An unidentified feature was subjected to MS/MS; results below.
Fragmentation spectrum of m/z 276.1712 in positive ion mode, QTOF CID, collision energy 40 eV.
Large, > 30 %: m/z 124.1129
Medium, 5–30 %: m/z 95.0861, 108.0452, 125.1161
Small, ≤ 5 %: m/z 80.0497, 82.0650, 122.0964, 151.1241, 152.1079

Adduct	[M+H]+
Formula	C15H21N3O2
Smiles	C1CNC2CCCCC12C(=O)NCc1ccc[nH]c1=O
